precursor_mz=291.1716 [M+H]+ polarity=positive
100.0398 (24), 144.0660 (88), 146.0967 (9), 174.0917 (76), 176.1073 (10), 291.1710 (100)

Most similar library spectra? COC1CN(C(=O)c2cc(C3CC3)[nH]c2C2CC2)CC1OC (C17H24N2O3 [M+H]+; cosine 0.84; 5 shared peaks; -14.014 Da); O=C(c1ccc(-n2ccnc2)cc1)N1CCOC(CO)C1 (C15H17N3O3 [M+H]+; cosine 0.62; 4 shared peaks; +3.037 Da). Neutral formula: C16H22N2O3. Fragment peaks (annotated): 174.0917 C11H12NO+, 144.0660 C6H10NO3+, 100.0398 C4H6NO2+. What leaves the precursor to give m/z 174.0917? C5H11NO2. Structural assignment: COC1CN(C(=O)c2cc(C3CC3)[nH]c2C2CC2)CC1O. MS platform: Bruker timsTOF Pro 2. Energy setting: 20 eV.
